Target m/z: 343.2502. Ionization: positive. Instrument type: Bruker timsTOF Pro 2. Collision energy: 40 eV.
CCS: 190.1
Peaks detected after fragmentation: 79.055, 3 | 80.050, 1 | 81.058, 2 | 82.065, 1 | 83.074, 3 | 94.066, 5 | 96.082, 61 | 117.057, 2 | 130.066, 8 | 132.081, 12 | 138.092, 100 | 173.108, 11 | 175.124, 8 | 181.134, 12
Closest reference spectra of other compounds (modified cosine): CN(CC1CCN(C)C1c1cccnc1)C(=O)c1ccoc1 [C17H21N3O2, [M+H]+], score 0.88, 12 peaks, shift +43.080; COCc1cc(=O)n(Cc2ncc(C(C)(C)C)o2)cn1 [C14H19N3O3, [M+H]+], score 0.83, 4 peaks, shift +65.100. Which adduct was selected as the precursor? [M+H]+. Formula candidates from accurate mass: C18H35N2O2P (-2.0 ppm), C20H30N4O (+2.8 ppm), C17H34N4OS (-7.0 ppm), C13H27FN10 (+7.3 ppm); 13 CHNOPSFCl formulas within 10 ppm. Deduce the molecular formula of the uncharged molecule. C20H30N4O. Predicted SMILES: CN(Cc1ncc(C(C)(C)C)o1)CC1CCN(C)C1c1cccnc1.
